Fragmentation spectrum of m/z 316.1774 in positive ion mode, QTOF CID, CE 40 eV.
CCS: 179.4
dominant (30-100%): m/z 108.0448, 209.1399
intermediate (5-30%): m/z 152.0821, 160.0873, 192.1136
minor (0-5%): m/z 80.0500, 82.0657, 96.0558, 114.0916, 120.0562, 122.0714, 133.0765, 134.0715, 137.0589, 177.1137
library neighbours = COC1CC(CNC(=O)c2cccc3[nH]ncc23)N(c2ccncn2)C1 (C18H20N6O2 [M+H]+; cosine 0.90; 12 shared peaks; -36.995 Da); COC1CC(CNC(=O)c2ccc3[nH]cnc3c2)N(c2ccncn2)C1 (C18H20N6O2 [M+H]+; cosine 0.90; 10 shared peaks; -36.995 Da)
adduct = [M+H]+
neutral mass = 315.1695
candidate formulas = C8H23ClFN9O (+1.0 ppm), C16H21N5O2 (+1.9 ppm), C13H25ClF3N3 (+3.8 ppm), C10H23F2N5O4 (-5.4 ppm), C13H27F2NO3S (+6.8 ppm); 24 CHNOPSFCl formulas within 10 ppm
formula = C16H21N5O2
fragments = 209.1399 C10H17N4O+, 192.1136 C10H14N3O+, 160.0873 C9H10N3+, 152.0821 C7H10N3O+, 108.0448 C6H6NO+
groups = amide, methoxy, pyrrolidine, pyrimidine
smiles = COC1CC(CNC(=O)c2cc[nH]c2C)N(c2ccncn2)C1
